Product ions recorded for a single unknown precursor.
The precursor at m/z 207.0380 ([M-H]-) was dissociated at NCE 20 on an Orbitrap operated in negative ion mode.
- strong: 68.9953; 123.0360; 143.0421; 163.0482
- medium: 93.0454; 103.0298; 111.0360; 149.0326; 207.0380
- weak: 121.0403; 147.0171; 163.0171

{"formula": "C7H7F3N2O2", "smiles": "Cc1cn(CC(=O)O)nc1C(F)(F)F"}
